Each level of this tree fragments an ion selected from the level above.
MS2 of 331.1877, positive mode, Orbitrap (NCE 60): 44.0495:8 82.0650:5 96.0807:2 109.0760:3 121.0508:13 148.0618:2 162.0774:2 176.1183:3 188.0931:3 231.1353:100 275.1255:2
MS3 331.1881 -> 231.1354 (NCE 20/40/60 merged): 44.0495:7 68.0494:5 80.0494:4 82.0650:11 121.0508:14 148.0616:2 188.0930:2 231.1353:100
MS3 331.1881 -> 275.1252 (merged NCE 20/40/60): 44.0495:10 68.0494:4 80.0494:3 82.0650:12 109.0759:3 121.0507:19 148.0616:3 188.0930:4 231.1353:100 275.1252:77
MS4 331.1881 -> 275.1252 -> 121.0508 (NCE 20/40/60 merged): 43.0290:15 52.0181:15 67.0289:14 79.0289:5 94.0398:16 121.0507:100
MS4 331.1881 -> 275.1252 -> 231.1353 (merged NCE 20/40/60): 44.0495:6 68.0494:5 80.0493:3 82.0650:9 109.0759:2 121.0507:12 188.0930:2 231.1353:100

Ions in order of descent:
C16H23N6O2+ -(C5H8O2)-> C11H15N6+
C16H23N6O2+ -(C4H8)-> C12H15N6O2+ -(C7H10N2O2)-> C5H5N4+
C16H23N6O2+ -(C4H8)-> C12H15N6O2+ -(CO2)-> C11H15N6+
Adduct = [M+H]+
Formula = C16H22N6O2
Smiles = CC(C)(C)OC(=O)N1CC2CN(c3ccc4nncn4n3)CC2C1
